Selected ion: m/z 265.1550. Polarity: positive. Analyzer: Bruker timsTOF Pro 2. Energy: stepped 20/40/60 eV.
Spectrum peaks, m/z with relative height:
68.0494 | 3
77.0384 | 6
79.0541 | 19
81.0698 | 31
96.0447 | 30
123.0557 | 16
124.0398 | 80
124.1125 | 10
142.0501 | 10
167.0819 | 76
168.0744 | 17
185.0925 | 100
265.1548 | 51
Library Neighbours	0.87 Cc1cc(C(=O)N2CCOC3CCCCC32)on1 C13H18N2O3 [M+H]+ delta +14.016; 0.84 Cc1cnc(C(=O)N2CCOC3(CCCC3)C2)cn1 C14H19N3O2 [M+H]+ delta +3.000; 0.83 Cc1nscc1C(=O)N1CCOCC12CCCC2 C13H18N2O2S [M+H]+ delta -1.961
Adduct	[M+H]+
Formula	C14H20N2O3
Fragments	185.0925 C8H13N2O3+; 167.0819 C8H11N2O2+; 124.1125 C8H14N+; 124.0398 C6H6NO2+; 123.0557 C6H7N2O+; 96.0447 C5H6NO+; 81.0698 C6H9+; 79.0541 C6H7+
Smiles	CCc1nc(C(=O)N2CCOC3(CCCC3)C2)co1
